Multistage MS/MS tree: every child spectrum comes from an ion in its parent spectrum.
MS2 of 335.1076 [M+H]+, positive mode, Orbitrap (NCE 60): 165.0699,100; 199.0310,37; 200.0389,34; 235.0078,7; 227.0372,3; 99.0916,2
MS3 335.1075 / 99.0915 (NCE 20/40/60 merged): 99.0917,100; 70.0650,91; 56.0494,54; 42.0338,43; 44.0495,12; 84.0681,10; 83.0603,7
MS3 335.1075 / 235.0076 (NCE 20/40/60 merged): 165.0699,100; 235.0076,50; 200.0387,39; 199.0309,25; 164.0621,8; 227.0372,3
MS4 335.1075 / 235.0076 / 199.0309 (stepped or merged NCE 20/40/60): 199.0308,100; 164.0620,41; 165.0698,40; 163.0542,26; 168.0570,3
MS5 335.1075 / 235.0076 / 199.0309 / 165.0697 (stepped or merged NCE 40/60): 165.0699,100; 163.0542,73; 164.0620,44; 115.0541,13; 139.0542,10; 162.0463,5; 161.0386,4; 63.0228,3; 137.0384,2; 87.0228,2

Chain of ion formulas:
C18H21Cl2N2+, minus C13H10Cl2 gives C5H11N2+
C18H21Cl2N2+, minus C5H12N2 gives C13H9Cl2+, minus ClH gives C13H8Cl+
1. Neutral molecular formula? C18H20Cl2N2
2. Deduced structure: CN1CCN(C(c2cccc(Cl)c2)c2ccccc2Cl)CC1
